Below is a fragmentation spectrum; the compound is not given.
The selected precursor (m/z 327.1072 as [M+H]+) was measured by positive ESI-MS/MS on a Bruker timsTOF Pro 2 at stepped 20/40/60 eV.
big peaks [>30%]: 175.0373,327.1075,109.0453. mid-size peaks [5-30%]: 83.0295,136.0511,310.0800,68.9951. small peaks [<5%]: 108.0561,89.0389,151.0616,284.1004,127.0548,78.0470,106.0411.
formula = C14H13F3N4O2
smiles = CN(Cc1cccc(OC(F)(F)F)c1)c1ccc(C(N)=O)nn1
name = 6-[methyl({[3-(trifluoromethoxy)phenyl]methyl})amino]pyridazine-3-carboxamide
